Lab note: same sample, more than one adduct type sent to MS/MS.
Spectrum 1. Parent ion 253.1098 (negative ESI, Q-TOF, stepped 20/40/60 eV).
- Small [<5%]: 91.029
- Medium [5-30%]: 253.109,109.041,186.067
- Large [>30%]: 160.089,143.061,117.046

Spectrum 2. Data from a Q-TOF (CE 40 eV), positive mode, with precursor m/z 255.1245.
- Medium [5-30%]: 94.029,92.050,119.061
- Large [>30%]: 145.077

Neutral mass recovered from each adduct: 254.1171 from 253.1098 as [M-H]-; 254.1172 from 255.1245 as [M+H]+.
{"formula": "C14H14N4O", "fragments": "from the [M+H]+ precursor, 145.077 C9H9N2+; 119.061 C7H7N2+; 94.029 C5H4NO+", "name": "N-[1-(1H-1,3-benzodiazol-2-yl)ethyl]-1H-pyrrole-2-carboxamide", "smiles": "CC(NC(=O)c1ccc[nH]1)c1nc2ccccc2[nH]1"}
